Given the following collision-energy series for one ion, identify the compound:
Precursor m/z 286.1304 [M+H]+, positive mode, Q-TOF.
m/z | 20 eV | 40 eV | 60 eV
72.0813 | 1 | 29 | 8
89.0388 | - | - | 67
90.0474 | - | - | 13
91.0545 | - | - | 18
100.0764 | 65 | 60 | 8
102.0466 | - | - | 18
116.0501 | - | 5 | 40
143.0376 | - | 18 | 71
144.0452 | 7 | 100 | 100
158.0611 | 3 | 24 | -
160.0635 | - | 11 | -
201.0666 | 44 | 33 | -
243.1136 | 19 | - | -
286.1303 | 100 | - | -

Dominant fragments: 100.0764 C5H10NO+; 91.0545 C7H7+; 90.0474 C7H6+; 89.0388 C7H5+; 72.0813 C4H10N+. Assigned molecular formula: C14H15N5O2. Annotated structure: CC(C)NC(=O)Cn1nnc(-c2cc3ccccc3o2)n1.
